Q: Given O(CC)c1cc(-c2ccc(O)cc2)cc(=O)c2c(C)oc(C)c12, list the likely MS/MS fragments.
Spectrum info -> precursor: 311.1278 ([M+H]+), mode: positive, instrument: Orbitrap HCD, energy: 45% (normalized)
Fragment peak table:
BEGIN PEAKS
- 43.0176: I = 9
- 119.0486: I = 12
- 121.0279: I = 4
- 123.0435: I = 20
- 161.0592: I = 14
- 165.0543: I = 7
- 175.0388: I = 3
- 209.0956: I = 5
- 219.0800: I = 3
- 223.0753: I = 4
- 237.0908: I = 11
- 240.0777: I = 4
- 241.0855: I = 10
- 254.0932: I = 11
- 255.1013: I = 57
- 265.0858: I = 8
- 283.0964: I = 100
- 311.1266: I = 7
END PEAKS
